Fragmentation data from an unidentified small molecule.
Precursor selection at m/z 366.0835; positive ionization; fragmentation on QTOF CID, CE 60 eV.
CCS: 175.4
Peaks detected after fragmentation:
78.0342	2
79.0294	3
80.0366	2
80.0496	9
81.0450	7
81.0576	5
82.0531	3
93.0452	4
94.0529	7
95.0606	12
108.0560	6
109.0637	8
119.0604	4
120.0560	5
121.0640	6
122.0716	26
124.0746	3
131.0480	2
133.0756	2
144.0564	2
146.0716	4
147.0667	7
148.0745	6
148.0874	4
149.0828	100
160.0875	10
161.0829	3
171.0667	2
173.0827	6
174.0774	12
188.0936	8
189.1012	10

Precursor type [M+H]+; M(neutral) = 366.0835 - 1.0073 = 365.0762 Da.
Taking C15H13F2N5O2S from the 124 candidates at 10 ppm (+1.2 ppm error, RDBE 11).
Product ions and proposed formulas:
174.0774 C8H8N5+, loss of C7H6F2O2S
173.0827 C9H9N4+, loss of C6H5F2NO2S
95.0606 C5H7N2+, loss of C10H7F2N3O2S
93.0452 C5H5N2+, loss of C10H9F2N3O2S
81.0450 C4H5N2+, loss of C11H9F2N3O2S
Cleaved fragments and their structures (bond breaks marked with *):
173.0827 *c1cc(C)nn1-c1ccc(C)nn1
95.0606 *c1ccc(C)nn1
93.0452 *c1ccc(C)nn1
81.0450 *c1cc(C)nn1*
It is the C15H13F2N5O2S compound drawn as Cc1ccc(-n2nc(C)cc2NS(=O)(=O)c2ccc(F)cc2F)nn1.
